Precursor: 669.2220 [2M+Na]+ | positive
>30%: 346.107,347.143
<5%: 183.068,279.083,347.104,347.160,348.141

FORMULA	C16H18FNO5
SMILES	O=C(NC1CCOc2c(F)cccc21)C1=CC(O)C(O)C(O)C1
INSTRUMENT	Bruker timsTOF Pro 2
COLLISION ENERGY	20 eV
CCS	240.1
